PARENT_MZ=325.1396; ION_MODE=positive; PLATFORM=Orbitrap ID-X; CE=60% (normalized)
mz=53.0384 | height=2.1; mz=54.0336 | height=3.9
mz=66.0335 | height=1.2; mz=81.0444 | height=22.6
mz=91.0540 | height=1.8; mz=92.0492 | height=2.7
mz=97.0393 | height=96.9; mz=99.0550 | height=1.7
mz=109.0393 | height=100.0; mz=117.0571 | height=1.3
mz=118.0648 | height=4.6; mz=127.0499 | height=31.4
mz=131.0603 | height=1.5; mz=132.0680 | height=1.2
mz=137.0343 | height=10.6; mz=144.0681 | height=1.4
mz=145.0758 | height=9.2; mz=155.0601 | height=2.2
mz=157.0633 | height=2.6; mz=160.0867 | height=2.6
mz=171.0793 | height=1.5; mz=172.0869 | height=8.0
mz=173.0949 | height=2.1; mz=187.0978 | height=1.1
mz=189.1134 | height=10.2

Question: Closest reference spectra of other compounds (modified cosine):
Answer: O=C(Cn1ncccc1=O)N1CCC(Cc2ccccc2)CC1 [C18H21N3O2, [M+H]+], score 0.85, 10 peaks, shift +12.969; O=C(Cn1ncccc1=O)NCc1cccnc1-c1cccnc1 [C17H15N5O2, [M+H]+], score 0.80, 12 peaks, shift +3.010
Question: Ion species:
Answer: [M+H]+
Question: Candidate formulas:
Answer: C13H22F2N2O3S (+1.2 ppm), C18H25ClOS (+2.7 ppm), C16H16N6O2 (-3.5 ppm), C14H15F3N6 (+4.0 ppm), C9H21F4N4O2P (-4.6 ppm); 26 CHNOPSFCl formulas within 5 ppm
Question: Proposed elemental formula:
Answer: C16H16N6O2
Question: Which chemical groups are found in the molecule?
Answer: amide; pyridine; pyrazole
Question: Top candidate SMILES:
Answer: Cn1nccc1-c1cncc(CNC(=O)Cn2ncccc2=O)c1
